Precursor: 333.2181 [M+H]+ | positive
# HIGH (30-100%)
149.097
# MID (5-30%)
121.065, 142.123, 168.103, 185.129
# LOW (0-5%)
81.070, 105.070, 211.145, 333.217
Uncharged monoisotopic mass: 332.2100
Candidate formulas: C19H28N2O3 (+2.5 ppm), C9H26F2N8O3 (+3.7 ppm), C14H29ClN6O (+5.1 ppm), C12H25FN8O2 (+7.1 ppm), C24H28O (-9.6 ppm); 19 CHNOPSFCl formulas within 10 ppm
Deduce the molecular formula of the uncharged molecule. C19H28N2O3
Structure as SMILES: CCOc1ccccc1C(C)NC(=O)N1CCOCC2(CCC2)C1
Which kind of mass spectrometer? Bruker timsTOF Pro 2
Collision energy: 20 eV
Collision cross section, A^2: 180.3
